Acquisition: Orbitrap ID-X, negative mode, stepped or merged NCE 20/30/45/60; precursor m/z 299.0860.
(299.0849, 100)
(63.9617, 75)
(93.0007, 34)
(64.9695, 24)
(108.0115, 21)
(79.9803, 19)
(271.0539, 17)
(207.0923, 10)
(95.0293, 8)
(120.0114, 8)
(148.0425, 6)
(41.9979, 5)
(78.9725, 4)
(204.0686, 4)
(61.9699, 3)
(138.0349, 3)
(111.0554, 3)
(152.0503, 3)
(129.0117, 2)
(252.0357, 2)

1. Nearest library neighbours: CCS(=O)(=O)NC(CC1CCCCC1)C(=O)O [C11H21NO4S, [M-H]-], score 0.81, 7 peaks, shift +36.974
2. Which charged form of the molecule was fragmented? [M-H]-
3. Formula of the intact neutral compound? C13H17FN2O3S
4. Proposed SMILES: Fc1ccc(C(=O)N2CCC(NS(=O)(=O)CC)C2)cc1
5. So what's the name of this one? N-[1-(4-FLUOROBENZOYL)PYRROLIDIN-3-YL]ETHANE-1-SULFONAMIDE
